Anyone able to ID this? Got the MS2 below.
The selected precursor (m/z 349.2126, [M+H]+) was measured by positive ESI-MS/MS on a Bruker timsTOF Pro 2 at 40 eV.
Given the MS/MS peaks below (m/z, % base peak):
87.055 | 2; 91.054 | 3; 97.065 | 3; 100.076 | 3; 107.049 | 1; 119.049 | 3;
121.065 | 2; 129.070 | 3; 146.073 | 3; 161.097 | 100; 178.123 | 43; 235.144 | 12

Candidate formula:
C19H28N2O4
Translate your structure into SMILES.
O(C)c1cccc(C2CCCN2C(=O)CNC2(CO)CCOCC2)c1
Best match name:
2-{[4-(hydroxymethyl)oxan-4-yl]amino}-1-[2-(3-methoxyphenyl)pyrrolidin-1-yl]ethan-1-one
